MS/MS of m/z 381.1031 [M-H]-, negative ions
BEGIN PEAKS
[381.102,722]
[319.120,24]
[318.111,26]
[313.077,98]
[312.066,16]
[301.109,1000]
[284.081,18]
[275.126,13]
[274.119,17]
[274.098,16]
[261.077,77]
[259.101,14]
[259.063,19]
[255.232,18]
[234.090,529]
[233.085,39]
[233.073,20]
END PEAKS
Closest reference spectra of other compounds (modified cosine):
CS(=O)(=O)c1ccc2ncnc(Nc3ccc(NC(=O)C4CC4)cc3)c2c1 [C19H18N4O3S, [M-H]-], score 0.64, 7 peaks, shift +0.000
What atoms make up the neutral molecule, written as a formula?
C19H18N4O3S
Major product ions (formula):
313.077 C15H13N4O2S-, 301.109 C18H13N4O-, 261.077 C15H9N4O-
Which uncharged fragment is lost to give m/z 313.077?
C4H4O
Which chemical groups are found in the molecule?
amide; sulfone; aniline nitrogen; benzene ring; pyrimidine
Output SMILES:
CS(=O)(=O)c1ccc2ncnc(Nc3cccc(NC(=O)C4CC4)c3)c2c1
Instrument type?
Bruker timsTOF Pro 2
CE:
40 eV
CCS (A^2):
202.2
